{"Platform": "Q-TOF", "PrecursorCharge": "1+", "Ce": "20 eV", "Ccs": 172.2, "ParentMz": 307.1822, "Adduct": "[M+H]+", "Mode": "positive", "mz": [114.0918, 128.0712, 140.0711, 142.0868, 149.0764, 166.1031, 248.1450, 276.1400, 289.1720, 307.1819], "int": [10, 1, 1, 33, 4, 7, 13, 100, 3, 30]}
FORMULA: C17H23FN2O2
SMILES: CNC(=O)CCCCC(=O)N1CCCC1c1cccc(F)c1
